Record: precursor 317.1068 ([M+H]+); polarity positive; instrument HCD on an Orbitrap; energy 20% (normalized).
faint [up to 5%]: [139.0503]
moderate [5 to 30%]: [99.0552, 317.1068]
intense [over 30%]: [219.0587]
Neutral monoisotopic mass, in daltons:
316.0994
Identify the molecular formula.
C15H16N4O2S
Note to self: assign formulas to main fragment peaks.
219.0587 C11H11N2OS+; 139.0503 C6H7N2O2+; 99.0552 C4H7N2O+
Inferred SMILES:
Cc1cc2[nH]c(SCC(=O)Nc3cc(C)on3)nc2cc1C
